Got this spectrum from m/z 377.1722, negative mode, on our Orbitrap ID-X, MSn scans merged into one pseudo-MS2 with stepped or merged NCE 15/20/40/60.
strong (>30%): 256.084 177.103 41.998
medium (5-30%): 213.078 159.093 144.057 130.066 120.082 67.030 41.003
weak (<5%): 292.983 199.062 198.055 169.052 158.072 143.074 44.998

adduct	[M-H]-
formula	C20H22N6O2
fragments	256.084 C12H10N5O2-; 177.103 C10H13N2O-; 159.093 C10H11N2-; 144.057 C8H6N3-; 130.066 C9H8N-; 120.082 C8H10N-; 41.998 CNO-; 41.003 C2HO-
diagnostic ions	41.998 = cyanate
smiles	Cc1cccc(C)c1NC(=O)CNC(=O)NCc1ccnc(-n2ccnc2)c1
